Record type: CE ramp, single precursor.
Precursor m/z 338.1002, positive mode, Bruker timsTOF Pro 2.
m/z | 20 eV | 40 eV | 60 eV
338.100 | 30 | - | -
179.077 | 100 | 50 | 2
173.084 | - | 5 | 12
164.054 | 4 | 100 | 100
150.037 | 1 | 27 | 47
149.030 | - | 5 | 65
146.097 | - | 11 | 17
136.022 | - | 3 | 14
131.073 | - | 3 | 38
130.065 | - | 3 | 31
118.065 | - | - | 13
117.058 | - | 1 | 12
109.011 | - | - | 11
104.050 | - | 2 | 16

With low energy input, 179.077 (C10H13NS+) is the prominent product ion; with high energy input, 164.054 (C9H10NS+) is.
{"adduct": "[M+H]+", "fragments": "179.077 C10H13NS+, 164.054 C9H10NS+, 150.037 C8H8NS+, 149.030 C8H7NS+, 146.097 C10H12N+, 136.022 C7H6NS+, 118.065 C8H8N+, 117.058 C8H7N+", "formula": "C15H19N3O2S2", "smiles": "Cc1nc(S(=O)(=O)N2c3ccccc3SC(C)C2C)cn1C", "name": "4-[(1,2-dimethyl-1H-imidazol-4-yl)sulfonyl]-2,3-dimethyl-3,4-dihydro-2H-1,4-benzothiazine"}
